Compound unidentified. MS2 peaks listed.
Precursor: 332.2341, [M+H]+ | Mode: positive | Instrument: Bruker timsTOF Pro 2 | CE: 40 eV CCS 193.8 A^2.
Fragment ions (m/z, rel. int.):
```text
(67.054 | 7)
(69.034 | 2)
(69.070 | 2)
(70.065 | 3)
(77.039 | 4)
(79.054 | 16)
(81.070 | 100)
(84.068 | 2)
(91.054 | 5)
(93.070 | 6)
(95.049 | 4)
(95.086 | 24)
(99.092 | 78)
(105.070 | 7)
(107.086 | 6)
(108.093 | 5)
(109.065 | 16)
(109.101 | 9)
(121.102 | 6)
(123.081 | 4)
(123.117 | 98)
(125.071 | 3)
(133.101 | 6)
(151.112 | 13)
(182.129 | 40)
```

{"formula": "C19H29N3O2", "smiles": "CC(C)=CC1C(C(=O)N2CCN(Cc3cc(C)on3)CC2)C1(C)C"}
